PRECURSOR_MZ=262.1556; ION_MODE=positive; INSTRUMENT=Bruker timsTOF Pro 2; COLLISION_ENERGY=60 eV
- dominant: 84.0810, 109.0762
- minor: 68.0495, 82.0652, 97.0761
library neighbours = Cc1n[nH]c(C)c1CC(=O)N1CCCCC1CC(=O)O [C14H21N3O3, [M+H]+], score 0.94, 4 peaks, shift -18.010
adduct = [M+H-H2O]+
formula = C14H21N3O3
fragments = 109.0762 C6H9N2+; 84.0810 C5H10N+
smiles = O=C(CC1CCOC1)Nc1cc(C2CCOCC2)[nH]n1
